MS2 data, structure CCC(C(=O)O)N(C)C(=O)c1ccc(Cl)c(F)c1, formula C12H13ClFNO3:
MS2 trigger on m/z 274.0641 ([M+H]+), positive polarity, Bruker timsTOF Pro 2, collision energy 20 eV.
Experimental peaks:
156.9863 999
228.0595 177
72.0812 48
Ion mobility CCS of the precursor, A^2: 157.2
